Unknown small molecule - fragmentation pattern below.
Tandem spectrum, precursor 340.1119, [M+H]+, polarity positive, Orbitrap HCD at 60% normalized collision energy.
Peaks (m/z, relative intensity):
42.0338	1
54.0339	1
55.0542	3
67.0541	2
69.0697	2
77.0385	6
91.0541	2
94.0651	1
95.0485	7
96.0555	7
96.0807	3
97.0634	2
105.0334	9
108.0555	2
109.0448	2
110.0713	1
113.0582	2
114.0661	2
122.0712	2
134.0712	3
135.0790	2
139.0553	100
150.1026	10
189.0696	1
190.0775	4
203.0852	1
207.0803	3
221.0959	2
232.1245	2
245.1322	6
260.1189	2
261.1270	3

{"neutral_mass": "339.1053", "precursor_ion": "C15H19FN3O3S+", "fragments": "139.0553 C8H8FO+; 105.0334 C7H5O+; 96.0555 C4H6N3+", "diagnostic_ions": "109.0448 = fluorobenzyl, 77.0385 = phenyl", "formula": "C15H18FN3O3S", "rdbe": "8", "groups": "sulfone, methoxy, benzene ring, aryl fluoride", "smiles": "COc1ccc(CS(=O)(=O)c2nnc3n2CCCCC3)cc1F"}
